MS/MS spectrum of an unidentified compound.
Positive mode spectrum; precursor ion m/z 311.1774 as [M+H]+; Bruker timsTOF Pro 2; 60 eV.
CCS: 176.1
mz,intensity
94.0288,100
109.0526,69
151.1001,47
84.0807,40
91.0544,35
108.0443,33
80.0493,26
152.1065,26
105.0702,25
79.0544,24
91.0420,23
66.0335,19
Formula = C16H23FN2O3
Smiles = CC(C)Cc1cc(C(=O)N2CCCC(F)(CO)C2)cc(O)n1
